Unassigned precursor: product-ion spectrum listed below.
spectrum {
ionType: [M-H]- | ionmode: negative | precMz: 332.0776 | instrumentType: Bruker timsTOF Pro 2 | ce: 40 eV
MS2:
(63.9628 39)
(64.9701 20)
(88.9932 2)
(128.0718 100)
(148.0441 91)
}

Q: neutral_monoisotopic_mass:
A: 333.0846
Q: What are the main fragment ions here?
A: 148.0441 C5H10NO2S-; 128.0718 C6H10NO2-; 63.9628 O2S-
Q: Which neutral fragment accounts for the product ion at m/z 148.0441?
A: C9H6F2O2
Q: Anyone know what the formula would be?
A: C14H17F2NO4S
Q: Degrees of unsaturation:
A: 6
Q: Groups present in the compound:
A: carboxylic acid; sulfonamide; benzene ring; piperidine; aryl fluoride
Q: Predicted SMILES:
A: O=C(O)C1CCCN(S(=O)(=O)CCc2c(F)cccc2F)C1
